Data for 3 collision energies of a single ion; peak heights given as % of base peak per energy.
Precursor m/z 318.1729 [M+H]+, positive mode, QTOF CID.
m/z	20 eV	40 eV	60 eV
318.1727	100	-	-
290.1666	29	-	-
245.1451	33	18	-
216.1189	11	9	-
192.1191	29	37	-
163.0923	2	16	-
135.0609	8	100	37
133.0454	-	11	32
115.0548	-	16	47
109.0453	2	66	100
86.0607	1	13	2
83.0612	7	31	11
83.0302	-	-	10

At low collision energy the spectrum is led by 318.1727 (C16H21FN5O+); at high energy, 109.0453 (C7H6F+) takes over.
1. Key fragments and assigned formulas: 192.1191 C12H15FN+, 163.0923 C11H12F+, 135.0609 C9H8F+, 133.0454 C9H6F+, 109.0453 C7H6F+
2. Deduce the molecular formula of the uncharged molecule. C16H20FN5O
3. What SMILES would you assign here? NC(=O)Cn1cc(CN2CCCCC2c2ccc(F)cc2)nn1
